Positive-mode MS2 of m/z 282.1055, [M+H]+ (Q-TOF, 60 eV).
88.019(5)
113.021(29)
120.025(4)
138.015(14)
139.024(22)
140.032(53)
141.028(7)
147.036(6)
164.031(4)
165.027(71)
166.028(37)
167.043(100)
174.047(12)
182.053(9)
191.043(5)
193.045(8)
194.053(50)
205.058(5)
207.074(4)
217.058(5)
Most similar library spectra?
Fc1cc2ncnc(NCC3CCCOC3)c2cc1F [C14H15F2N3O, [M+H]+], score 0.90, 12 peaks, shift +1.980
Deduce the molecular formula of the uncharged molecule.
C13H13F2N3O2
What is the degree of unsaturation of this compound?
8
Proposed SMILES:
OC1(CNc2ncnc3cc(F)c(F)cc23)CCOC1
Record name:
3-{[(6,7-difluoroquinazolin-4-yl)amino]methyl}oxolan-3-ol
